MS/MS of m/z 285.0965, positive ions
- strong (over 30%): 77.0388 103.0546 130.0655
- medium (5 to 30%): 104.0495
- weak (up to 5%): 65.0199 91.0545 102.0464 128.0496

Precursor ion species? [M+H]+. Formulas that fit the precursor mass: C9H21ClN4S2 (-1.4 ppm), C12H11F3N4O (+2.6 ppm), C11H16ClF3N2O (-3.9 ppm), C10H17FO8 (-5.4 ppm), C9H20N2O4S2 (+9.8 ppm); 34 CHNOPSFCl formulas within 10 ppm. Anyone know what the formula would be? C12H11F3N4O. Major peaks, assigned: 103.0546 C8H7+; 77.0388 C6H5+. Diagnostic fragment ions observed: 77.0388 = phenyl. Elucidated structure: OC(Cn1nnnc1C=Cc1ccccc1)C(F)(F)F. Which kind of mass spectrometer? Bruker timsTOF Pro 2. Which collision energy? 60 eV. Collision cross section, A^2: 161.0.
